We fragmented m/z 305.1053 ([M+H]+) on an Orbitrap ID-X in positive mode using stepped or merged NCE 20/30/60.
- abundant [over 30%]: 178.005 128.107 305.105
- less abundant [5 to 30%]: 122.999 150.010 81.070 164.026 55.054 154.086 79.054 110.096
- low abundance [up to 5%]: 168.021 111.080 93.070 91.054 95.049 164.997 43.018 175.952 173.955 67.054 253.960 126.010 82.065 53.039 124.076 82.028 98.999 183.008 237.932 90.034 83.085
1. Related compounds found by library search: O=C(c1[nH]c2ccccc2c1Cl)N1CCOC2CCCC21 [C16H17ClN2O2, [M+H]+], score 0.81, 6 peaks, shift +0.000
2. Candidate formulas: C16H17ClN2O2 (+0.6 ppm), C15H17N2O3P (+1.1 ppm), C9H17ClN8S (-1.7 ppm), C10H18F2O8 (+3.5 ppm); 25 CHNOPSFCl formulas within 5 ppm
3. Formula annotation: C16H17ClN2O2
4. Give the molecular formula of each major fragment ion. 178.005 C9H5ClNO+, 150.010 C8H5ClN+, 128.107 C7H14NO+
5. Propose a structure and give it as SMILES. O=C(c1cc2ccc(Cl)cc2[nH]1)N1CC(C2CCOC2)C1
